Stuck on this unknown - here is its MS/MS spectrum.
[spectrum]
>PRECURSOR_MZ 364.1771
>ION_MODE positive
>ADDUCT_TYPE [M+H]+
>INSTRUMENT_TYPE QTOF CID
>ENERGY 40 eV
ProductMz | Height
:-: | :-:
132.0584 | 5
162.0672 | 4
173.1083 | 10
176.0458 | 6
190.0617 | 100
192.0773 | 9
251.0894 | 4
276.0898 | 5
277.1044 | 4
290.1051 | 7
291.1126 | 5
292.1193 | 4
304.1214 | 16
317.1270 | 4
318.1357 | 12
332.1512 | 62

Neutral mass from [M+H]+: 364.1771 - 1.0073 = 363.1698 Da.
Filtering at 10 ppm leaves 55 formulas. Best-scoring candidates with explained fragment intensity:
C20H21N5O2 +0.8 ppm, 97%
C17H22FN5O3 -2.3 ppm, 95%
C18H26N3O3P -3.7 ppm, 95%
C19H26ClN3O2 -4.2 ppm, 95%
C15H21F4N5O +4.4 ppm, 96%
The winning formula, C20H21N5O2, shows a +0.8 ppm deviation and RDBE 13.
Fragment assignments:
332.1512 C19H18N5O+, loss of methanol (CH4O)
318.1357 C18H16N5O+, loss of C2H6O
304.1214 C17H14N5O+, loss of C3H8O
190.0617 C9H8N3O2+, loss of C11H14N2
173.1083 C11H13N2+, loss of C9H9N3O2
Substructures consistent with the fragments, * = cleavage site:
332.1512 *c1c(C(=O)N2CCN(C3CC3)c3ccccc32)cnc2c1cnn2C
318.1357 *c1c(C(=O)N2CCN(C3CC3)c3ccccc32)cnc2c1cnn2*
190.0617 *C(=O)c1cnc2c(cnn2C)c1OC
173.1083 *N1CCN(C2CC2)c2ccccc21
Identity: 1-cyclopropyl-4-{4-methoxy-1-methyl-1H-pyrazolo[3,4-b]pyridine-5-carbonyl}-1,2,3,4-tetrahydroquinoxaline, C20H21N5O2, structure COc1c(C(=O)N2CCN(C3CC3)c3ccccc32)cnc2c1cnn2C.
Positional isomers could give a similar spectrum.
